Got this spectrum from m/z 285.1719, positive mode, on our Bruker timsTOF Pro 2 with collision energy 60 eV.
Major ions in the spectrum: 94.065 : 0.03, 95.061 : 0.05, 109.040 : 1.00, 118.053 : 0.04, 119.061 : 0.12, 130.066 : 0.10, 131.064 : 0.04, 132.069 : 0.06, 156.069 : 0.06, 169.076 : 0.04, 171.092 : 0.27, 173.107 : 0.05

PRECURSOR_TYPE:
[M+H]+
Determine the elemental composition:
C16H20N4O
2D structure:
Cc1cc(C(=O)Nc2ccccc2N2CCCCC2)[nH]n1
